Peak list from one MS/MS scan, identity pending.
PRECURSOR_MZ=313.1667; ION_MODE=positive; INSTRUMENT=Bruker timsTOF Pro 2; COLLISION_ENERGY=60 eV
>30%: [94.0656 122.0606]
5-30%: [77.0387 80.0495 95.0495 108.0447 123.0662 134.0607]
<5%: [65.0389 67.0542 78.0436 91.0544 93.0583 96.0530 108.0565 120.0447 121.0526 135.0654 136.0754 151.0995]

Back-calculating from [M+H]+, 313.1667 - 1.0073 yields a neutral mass of 312.1594 Da.
Formula: C17H20N4O2, +2.6 ppm, RDBE 10 (one of 31 candidates at 10 ppm).
MS2 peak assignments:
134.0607 C8H8NO+, loss of C9H13N3O
122.0606 C7H8NO+, loss of C10H13N3O
95.0495 C6H7O+, loss of C11H14N4O
94.0656 C6H8N+, loss of C11H13N3O2
77.0387 C6H5+, loss of C11H16N4O2; phenyl
Each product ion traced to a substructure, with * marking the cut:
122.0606 *Oc1ccccc1N(*)C
95.0495 *Oc1ccccc1*
77.0387 *c1ccccc1*
All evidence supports C17H20N4O2 with the connectivity CCOc1ccccc1N(C)Cc1cc(-c2cnn(C)c2)no1.
